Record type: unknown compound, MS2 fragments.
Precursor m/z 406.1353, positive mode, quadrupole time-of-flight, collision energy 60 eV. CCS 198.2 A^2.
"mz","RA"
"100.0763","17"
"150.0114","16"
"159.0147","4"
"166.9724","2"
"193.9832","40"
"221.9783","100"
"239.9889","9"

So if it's [M+H]+, the molecule itself is 406.1353 - 1.0073 = 405.1280 Da.
formula_candidates=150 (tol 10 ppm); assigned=C20H24ClN3O2S; error=+0.6 ppm; rdbe=10
Subformula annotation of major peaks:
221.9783 C10H5ClNOS+, loss of C10H20N2O
193.9832 C9H5ClNS+, loss of C11H20N2O2
159.0147 C9H5NS+, loss of C11H20ClN2O2
100.0763 C5H10NO+, loss of C15H15ClN2OS; methylene-morpholinium
Candidate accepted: O=C(c1csc(-c2ccc(Cl)cc2)n1)N1CCCC(CN2CCOCC2)C1, C20H24ClN3O2S.
